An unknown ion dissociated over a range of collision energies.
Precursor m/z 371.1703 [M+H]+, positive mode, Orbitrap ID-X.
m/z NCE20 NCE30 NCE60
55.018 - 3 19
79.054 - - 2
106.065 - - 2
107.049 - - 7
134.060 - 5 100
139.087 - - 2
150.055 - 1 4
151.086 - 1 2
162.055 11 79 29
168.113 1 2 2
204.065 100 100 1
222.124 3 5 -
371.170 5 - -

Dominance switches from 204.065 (C11H10NO3+) to 134.060 (C8H8NO+) across the collision energy range.
Question: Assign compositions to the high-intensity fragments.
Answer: 204.065 C11H10NO3+, 162.055 C9H8NO2+, 134.060 C8H8NO+, 55.018 C3H3O+
Question: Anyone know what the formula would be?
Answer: C19H22N4O4
Question: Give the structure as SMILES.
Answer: Cc1noc(C2CCCN(C(=O)CCN3C(=O)COc4ccccc43)C2)n1
